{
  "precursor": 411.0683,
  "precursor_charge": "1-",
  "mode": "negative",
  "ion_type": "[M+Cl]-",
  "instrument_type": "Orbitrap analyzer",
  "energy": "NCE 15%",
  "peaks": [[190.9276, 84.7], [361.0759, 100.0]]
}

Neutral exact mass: 376.0990. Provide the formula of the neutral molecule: C19H18ClFN2O3. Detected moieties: amide, lactam, methoxy, benzene ring, aryl fluoride, aryl chloride. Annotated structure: c1cc(N2CC(CNC(=O)c3cc(Cl)ccc3OC)CC2=O)ccc1F.
